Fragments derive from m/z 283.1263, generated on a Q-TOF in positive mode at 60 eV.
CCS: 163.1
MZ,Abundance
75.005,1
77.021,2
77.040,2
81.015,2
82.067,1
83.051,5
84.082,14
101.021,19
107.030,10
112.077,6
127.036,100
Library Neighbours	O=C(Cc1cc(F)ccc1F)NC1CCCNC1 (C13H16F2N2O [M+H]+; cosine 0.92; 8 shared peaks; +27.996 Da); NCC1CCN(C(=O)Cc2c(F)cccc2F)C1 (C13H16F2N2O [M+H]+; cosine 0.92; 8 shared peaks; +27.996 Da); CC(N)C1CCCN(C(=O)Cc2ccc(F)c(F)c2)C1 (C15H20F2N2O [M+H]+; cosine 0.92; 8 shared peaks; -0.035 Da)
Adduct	[M+H]+
Candidate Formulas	C7H16F2N8S (+1.3 ppm), C14H16F2N2O2 (+3.7 ppm), C8H19ClN6O3 (-6.0 ppm), C16H23ClS (-6.6 ppm), C11H23ClN2O2S (+7.6 ppm); 24 CHNOPSFCl formulas within 10 ppm
Formula	C14H16F2N2O2
Precursor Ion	C14H17F2N2O2+
Fragments	127.036 C7H5F2+; 112.077 C6H10NO+; 84.082 C5H10N+; 83.051 C5H7O+
Groups	amide; benzene ring; pyrrolidine; aryl fluoride
Smiles	CC1CN(C(=O)Cc2ccc(F)c(F)c2)CC1C(N)=O
